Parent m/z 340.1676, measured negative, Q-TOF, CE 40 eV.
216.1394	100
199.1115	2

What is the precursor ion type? [M-H]-. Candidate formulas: C10H25FN7O3P (+2.4 ppm), C19H23N3O3 (+2.7 ppm), C15H29ClFNO4 (-6.0 ppm); 42 CHNOPSFCl formulas within 10 ppm. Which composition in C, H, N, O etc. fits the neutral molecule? C19H23N3O3. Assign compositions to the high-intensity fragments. 216.1394 C14H18NO-. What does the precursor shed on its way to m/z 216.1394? C5H4N2O2. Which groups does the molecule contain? carboxylic acid, amide, benzene ring, pyrazole. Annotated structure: O=C(O)Cn1ccc(NC(=O)CC2CCC(c3ccccc3)CC2)n1. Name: 2-{3-[2-(4-phenylcyclohexyl)acetamido]-1H-pyrazol-1-yl}acetic acid.
